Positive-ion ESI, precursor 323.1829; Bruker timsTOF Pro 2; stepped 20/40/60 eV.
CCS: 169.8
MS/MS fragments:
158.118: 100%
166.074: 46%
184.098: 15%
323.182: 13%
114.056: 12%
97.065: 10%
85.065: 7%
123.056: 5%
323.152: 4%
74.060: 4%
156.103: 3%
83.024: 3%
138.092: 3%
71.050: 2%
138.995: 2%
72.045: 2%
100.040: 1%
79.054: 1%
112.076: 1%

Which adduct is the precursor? [M+H]+. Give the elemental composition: C14H22N6O3. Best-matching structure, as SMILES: O=C(NCc1nnnn1C1CC1)N1CCOC(C2CCCO2)C1.
